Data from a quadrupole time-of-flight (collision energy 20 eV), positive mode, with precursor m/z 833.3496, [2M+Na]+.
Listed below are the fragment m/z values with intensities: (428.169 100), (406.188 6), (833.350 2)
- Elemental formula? C22H23N5O3
- What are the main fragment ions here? 428.169 C22H23N5NaO3+
